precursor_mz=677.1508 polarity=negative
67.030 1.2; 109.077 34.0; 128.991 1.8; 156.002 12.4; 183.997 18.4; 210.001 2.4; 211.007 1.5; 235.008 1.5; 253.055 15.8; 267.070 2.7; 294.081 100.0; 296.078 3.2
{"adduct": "[2M-H]-", "neutral_mass": "339.0786", "formula": "C15H15ClFN3O3", "smiles": "CCCn1cc(C(=O)NC(C(=O)O)c2ccc(Cl)c(F)c2)cn1", "name": "2-(4-chloro-3-fluorophenyl)-2-[(1-propyl-1H-pyrazol-4-yl)formamido]acetic acid", "instrument": "Bruker timsTOF Pro 2", "collision_energy": "60 eV", "ccs": "250.9"}
